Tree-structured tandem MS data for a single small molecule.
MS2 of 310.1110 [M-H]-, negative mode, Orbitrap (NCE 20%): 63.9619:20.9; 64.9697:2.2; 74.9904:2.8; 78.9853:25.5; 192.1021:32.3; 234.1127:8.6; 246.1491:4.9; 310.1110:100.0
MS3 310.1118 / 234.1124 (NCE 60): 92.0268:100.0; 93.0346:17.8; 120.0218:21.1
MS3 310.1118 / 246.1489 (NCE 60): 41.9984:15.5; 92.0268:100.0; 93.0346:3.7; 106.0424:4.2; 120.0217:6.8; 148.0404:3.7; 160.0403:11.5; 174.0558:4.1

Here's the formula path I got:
C15H20NO4S-, minus O2S gives C15H20NO2-
{"formula": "C15H21NO4S", "smiles": "CCCCOc1ccc(C(=O)NC2CCS(=O)(=O)C2)cc1"}
